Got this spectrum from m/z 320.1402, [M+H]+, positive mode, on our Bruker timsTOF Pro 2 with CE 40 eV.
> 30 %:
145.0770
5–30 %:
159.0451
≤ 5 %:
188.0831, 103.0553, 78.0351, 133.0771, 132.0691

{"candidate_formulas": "C10H19FN7O2P (+2.3 ppm), C17H22NO3P (-2.5 ppm), C19H17N3O2 (+2.7 ppm), C13H25ClF3NS (-6.0 ppm), C16H18F5N (-9.5 ppm); 42 CHNOPSFCl formulas within 10 ppm", "formula": "C19H17N3O2", "fragments": "188.0831 C10H10N3O+, 159.0451 C10H7O2+, 145.0770 C9H9N2+", "groups": "amide; benzene ring; pyridine; furan; imidazole", "smiles": "Cc1c(C(=O)NCCc2cn3ccccc3n2)oc2ccccc12"}
